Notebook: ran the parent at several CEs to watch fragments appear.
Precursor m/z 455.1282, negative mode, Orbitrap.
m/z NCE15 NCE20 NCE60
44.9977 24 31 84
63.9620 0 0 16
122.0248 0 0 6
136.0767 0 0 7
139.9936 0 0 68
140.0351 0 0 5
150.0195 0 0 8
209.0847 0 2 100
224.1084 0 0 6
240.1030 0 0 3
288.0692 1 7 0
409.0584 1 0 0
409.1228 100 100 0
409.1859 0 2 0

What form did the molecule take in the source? [M+HCOO]-. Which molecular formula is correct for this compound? C22H22N2O4S. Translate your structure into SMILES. COc1ccccc1N(C)S(=O)(=O)c1ccc(C(=O)NCc2ccccc2)cc1.
